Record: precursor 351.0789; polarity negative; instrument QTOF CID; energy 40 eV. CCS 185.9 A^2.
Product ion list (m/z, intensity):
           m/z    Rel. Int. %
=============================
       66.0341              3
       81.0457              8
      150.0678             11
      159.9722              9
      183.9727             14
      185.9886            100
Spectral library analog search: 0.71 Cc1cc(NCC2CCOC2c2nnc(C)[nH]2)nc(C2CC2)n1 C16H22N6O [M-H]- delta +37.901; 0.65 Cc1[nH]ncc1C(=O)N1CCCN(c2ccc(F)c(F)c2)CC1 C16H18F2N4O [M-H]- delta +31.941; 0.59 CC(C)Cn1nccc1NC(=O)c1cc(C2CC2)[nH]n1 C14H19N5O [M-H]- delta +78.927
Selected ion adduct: [M-H]-
Q: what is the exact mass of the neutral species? 352.0858
Formulas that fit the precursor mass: C12H18F5O4P (-0.3 ppm), C16H18Cl2N4O (+1.2 ppm), C21H17ClO3 (-1.3 ppm), C10H12F4N8S (+5.7 ppm), C17H21ClN2S2 (+7.7 ppm); 123 CHNOPSFCl formulas within 10 ppm
State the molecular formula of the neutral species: C16H18Cl2N4O
MS2 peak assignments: 185.9886 C8H6Cl2N-, 183.9727 C8H4Cl2N-, 159.9722 C6H4Cl2N-, 150.0678 C7H8N3O-, 81.0457 C4H5N2-
What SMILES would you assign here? Cc1cc(C(=O)N2CCCN(c3ccc(Cl)c(Cl)c3)CC2)n[nH]1
Name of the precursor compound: 1-(3,4-dichlorophenyl)-4-(3-methyl-1H-pyrazole-5-carbonyl)-1,4-diazepane
